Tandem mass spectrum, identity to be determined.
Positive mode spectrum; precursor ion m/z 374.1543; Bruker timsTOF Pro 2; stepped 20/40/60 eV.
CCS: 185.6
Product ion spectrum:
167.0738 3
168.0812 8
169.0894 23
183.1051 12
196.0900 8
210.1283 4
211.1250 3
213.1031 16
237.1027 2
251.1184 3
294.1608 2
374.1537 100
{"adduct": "[M+H]+", "formula": "C19H23N3O3S", "smiles": "CS(=O)(=O)N1CCC(NC(=O)c2cc(C3CC3)nc3ccccc23)CC1"}
